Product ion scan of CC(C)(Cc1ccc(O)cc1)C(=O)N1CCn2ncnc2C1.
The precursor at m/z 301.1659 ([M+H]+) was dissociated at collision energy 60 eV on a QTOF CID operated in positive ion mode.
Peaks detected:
107.0497(100) 123.0671(34) 77.0395(21) 96.0562(5) 79.0549(5) 125.0828(2) 70.0409(2)
Collision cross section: 163.0
